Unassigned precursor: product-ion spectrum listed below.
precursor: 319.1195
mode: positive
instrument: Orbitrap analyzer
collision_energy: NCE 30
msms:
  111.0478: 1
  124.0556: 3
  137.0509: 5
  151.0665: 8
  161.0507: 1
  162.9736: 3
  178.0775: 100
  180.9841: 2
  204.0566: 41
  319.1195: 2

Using [M+H]+, the arithmetic 319.1195 - 1.0073 gives 318.1122 Da for M.
Q: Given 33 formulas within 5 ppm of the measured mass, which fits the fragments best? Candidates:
C9H16FN8O2P +1.4 ppm, 98%
C15H15FN4O3 -1.9 ppm, 97%
C9H23ClN4O4S -2.0 ppm, 97%
C16H19N2O3P -3.5 ppm, 95%
C10H18N6O4S +3.8 ppm, 97%
Both C15H15FN4O3 and C9H16FN8O2P account for the product ions equally. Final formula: C15H15FN4O3 (-1.9 ppm, RDBE 10).
Fragments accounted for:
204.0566 C10H7FN3O+, loss of C5H9NO2
178.0775 C9H9FN3+, loss of C6H7NO3
Bond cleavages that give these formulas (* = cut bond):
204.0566 *C(=O)Nc1ccnn1-c1ccc(F)cc1
178.0775 *Nc1ccnn1-c1ccc(F)cc1
Confirmed: O=C(Nc1ccnn1-c1ccc(F)cc1)NC1CC(C(=O)O)C1 (C15H15FN4O3).
